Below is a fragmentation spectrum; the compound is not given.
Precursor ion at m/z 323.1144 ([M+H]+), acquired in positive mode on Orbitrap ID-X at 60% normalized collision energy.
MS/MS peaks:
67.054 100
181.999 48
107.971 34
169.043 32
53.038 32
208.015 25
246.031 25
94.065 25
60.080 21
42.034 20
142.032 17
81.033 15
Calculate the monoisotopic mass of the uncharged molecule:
322.1075
Parent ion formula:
C12H18F3N4OS+
What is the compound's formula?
C12H17F3N4OS
Ring/double-bond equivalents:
5
Structure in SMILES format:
CCCNC(=O)C1CCCN(c2nc(C(F)(F)F)ns2)C1
